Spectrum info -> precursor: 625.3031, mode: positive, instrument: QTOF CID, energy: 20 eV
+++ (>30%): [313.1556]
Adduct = [2M+H]+
Neutral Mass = 312.1474
Formula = C18H20N2O3
Fragments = 313.1556 C18H21N2O3+
